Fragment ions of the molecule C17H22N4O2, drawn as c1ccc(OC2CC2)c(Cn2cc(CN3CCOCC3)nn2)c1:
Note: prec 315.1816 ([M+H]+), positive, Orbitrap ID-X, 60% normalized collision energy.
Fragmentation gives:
79.0539 4
91.0540 100
107.0489 33
117.0696 5
119.0853 10
128.0617 4
129.0697 3
131.0489 3
132.0567 16
145.0646 3
147.0803 4
